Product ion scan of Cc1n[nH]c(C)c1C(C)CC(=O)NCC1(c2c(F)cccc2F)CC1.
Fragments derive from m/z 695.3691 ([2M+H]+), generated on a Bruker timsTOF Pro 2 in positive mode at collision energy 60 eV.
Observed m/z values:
82.064[2]
97.076[3]
123.092[100]
164.121[2]
165.102[30]
182.128[3]
184.093[18]
CCS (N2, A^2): 257.7
